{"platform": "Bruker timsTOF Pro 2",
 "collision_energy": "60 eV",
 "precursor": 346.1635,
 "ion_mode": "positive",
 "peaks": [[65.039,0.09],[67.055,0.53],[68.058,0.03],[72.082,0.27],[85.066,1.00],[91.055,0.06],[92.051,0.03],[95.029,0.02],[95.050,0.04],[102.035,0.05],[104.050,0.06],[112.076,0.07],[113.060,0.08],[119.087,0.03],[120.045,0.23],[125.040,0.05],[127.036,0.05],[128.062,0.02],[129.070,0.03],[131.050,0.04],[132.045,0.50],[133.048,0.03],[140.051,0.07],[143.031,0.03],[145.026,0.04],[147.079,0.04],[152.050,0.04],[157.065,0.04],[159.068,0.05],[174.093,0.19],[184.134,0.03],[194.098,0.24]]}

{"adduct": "[M+H]+", "formula": "C17H22F3NO3", "fragments": "147.079 C10H11O+, 145.026 C7H4F3+, 125.040 C7H6FO+, 113.060 C6H9O2+, 112.076 C6H10NO+, 85.066 C5H9O+, 72.082 C4H10N+, 67.055 C5H7+", "smiles": "CCC(CNC(=O)C1CCOCC1)Oc1ccccc1C(F)(F)F"}
